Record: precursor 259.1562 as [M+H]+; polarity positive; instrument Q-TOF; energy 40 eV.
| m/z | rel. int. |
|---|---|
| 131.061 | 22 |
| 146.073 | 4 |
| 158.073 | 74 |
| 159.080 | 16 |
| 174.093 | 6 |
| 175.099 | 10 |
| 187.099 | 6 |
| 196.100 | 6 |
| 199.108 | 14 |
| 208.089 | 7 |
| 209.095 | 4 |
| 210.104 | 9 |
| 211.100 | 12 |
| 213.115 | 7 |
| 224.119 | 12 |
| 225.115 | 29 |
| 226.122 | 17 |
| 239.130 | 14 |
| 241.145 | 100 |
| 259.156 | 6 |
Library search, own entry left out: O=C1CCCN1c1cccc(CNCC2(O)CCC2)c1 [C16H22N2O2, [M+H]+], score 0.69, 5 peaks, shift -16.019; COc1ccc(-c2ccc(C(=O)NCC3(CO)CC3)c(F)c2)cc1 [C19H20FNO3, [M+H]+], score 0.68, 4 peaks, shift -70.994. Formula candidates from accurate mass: C6H20ClFN8 (+2.2 ppm), C12H23N2O2P (-3.1 ppm), C14H18N4O (+3.3 ppm); 11 CHNOPSFCl formulas within 10 ppm. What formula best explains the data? C14H18N4O. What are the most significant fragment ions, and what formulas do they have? 241.145 C14H17N4+; 226.122 C13H14N4+; 225.115 C13H13N4+; 224.119 C14H14N3+; 211.100 C12H11N4+; 175.099 C9H11N4+; 158.073 C9H8N3+; 131.061 C8H7N2+. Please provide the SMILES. CNc1nc(N2CCC(C)(O)C2)nc2ccccc12.
